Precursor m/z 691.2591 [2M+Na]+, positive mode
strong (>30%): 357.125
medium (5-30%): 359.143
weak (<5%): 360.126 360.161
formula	C17H22N2O3S
instrument	Bruker timsTOF Pro 2
collision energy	20/40/60 eV combined
ccs	258.1
